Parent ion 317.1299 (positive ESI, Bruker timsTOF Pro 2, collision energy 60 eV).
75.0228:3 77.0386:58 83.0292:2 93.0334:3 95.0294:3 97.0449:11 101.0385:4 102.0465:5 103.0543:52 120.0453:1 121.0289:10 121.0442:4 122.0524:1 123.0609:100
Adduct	[M+H]+
Candidate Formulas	C17H17FN2O3 (+1.0 ppm), C14H18F2N2O4 (-2.7 ppm), C11H18FN6O2P (+4.2 ppm), C12H26ClO5P (+6.3 ppm); 52 CHNOPSFCl formulas within 10 ppm
Formula	C17H17FN2O3
Fragments	123.0609 C8H8F+, 121.0289 C7H5O2+, 103.0543 C8H7+, 97.0449 C6H6F+, 77.0386 C6H5+
Smiles	Cc1ccc(CNC(=O)c2ccc(OCC(N)=O)cc2)cc1F
